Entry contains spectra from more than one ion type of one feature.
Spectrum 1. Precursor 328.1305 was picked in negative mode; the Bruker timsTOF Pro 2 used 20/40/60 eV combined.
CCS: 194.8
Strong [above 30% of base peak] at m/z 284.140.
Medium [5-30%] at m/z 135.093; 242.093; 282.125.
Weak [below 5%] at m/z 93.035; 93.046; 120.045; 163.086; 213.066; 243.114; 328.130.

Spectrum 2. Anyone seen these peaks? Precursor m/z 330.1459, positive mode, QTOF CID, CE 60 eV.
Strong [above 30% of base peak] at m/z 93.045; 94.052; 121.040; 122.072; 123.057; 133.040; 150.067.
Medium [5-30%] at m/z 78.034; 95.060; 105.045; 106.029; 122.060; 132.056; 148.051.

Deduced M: 329.1378 from 328.1305 as [M-H]-, 329.1386 from 330.1459 as [M+H]+.
What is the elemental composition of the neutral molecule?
C17H19N3O4
Interpreted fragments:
from the [M+H]+ precursor, 150.067 C7H8N3O+, 123.057 C6H7N2O+, 121.040 C6H5N2O+, 94.052 C5H6N2+, 93.045 C5H5N2+
Deduced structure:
CC(C)Nc1ccc(C(=O)N2CCc3occc3C2C(=O)O)cn1
